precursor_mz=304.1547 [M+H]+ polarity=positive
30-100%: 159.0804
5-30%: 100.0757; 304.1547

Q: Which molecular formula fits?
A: C17H21NO4
Q: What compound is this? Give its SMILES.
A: C1(NC(=O)c2ccc(C3CCC3)cc2)(C(=O)O)CCOCC1
Q: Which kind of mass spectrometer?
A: Orbitrap ID-X
Q: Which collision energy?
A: 15% (normalized)
